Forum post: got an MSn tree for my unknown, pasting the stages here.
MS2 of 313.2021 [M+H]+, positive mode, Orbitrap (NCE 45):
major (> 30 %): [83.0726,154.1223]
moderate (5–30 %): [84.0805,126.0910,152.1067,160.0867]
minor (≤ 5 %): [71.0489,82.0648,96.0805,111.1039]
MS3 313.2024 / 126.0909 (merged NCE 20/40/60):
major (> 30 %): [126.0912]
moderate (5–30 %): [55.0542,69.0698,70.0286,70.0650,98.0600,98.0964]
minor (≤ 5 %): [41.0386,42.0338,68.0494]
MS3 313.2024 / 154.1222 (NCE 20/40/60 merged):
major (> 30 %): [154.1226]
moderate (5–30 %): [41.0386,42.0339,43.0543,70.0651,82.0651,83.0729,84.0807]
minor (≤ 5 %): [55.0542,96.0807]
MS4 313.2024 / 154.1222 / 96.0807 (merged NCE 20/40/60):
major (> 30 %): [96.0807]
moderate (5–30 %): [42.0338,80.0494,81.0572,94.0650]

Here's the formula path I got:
C18H25N4O+, minus C11H13N3 gives C7H12NO+
C18H25N4O+, minus C9H9N3 gives C9H16NO+, minus C3H6O gives C6H10N+
{"formula": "C18H24N4O", "smiles": "Cc1ccc2ncnc(NC3CCN(C4CCOC4)CC3)c2c1", "name": "6-methyl-N-[1-(oxolan-3-yl)piperidin-4-yl]quinazolin-4-amine"}
